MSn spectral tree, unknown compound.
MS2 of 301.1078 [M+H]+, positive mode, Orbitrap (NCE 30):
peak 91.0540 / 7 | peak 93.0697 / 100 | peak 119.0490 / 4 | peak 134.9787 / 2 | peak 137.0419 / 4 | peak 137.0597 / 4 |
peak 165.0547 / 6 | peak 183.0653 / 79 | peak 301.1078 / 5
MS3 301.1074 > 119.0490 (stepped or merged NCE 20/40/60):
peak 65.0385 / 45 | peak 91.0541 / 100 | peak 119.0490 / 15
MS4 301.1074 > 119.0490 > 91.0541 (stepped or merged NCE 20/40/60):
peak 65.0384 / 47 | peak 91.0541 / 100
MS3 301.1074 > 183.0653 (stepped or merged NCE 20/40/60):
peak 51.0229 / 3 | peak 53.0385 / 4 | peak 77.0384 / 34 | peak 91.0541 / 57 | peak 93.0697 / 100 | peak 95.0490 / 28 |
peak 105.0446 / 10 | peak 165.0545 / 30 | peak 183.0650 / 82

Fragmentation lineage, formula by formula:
C17H17O5+ -(C9H10O4)-> C8H7O+ -(CO)-> C7H7+
C17H17O5+ -(C8H6O)-> C9H11O4+
Question: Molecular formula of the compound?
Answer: C17H16O5
Question: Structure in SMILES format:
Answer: c1cccc(C(=O)COC(=O)C2C3CC4OC(=O)C2C4C3)c1
